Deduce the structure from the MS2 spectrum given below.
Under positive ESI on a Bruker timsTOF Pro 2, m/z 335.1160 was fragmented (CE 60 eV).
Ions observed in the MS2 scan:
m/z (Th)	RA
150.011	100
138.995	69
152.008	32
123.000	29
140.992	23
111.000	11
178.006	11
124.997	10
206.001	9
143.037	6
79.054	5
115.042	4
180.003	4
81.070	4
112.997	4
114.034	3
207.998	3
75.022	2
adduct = [M+H]+
formula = C17H19ClN2O3
groups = amide, methoxy, benzene ring, aryl chloride
smiles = COC1CCCC1CNC(=O)c1ncoc1-c1ccccc1Cl
